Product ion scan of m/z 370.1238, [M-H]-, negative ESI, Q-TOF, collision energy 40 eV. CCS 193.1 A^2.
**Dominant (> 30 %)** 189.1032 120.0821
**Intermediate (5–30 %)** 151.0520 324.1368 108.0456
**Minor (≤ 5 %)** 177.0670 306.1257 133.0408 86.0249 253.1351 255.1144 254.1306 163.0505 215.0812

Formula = C19H21N3O3S
Smiles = Cc1ccc(C(=O)N2CSCC2C(=O)Nc2ccc(C)c(C)c2)c(=O)[nH]1
